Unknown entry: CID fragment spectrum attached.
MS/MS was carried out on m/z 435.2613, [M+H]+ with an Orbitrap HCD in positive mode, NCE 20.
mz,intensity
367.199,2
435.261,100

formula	C23H30N8O
smiles	CN(C)C(=O)c1cc2cnc(Nc3ccc(N4CCNCC4)cn3)nc2n1C1CCCC1
name	Ribociclib
